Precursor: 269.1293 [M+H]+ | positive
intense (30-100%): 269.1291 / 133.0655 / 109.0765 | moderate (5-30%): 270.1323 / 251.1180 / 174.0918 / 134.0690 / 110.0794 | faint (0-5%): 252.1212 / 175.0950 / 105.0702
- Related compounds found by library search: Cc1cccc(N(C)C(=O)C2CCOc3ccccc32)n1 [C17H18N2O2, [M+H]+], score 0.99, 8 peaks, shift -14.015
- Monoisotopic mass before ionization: 268.1212
- what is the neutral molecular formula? C16H16N2O2
- What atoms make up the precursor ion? C16H17N2O2+
- What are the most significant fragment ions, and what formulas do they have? 251.1180 C16H15N2O+; 174.0918 C11H12NO+; 133.0655 C9H9O+; 109.0765 C6H9N2+
- Deduced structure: CN(C(=O)C1CCOc2ccccc21)c1ccccn1
- Instrument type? Bruker timsTOF Pro 2
- Collision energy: 20 eV
- Collision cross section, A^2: 159.3
